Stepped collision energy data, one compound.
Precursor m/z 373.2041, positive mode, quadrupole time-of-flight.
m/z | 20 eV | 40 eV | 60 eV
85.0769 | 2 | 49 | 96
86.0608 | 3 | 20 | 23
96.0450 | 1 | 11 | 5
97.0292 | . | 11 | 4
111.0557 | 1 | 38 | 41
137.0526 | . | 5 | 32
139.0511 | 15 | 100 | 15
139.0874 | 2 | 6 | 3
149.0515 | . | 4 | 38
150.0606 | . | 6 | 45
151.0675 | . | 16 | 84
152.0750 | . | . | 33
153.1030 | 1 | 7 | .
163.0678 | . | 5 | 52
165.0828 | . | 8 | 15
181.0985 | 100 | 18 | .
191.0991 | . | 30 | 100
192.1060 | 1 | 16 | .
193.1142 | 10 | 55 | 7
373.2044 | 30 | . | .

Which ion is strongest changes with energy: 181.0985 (C9H13N2O2+) at the low end, 191.0991 (C11H12FN2+) at the high end.
1. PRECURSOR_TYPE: [M+H]+
2. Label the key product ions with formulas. 193.1142 C11H14FN2+; 192.1060 C11H13FN2+; 191.0991 C11H12FN2+; 181.0985 C9H13N2O2+; 165.0828 C9H10FN2+; 163.0678 C9H8FN2+; 152.0750 C8H9FN2+; 151.0675 C8H8FN2+
3. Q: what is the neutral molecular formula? C20H25FN4O2
4. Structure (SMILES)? CCCc1noc(CCCC(=O)N2CCN(C3CC3)c3ccc(F)cc32)n1
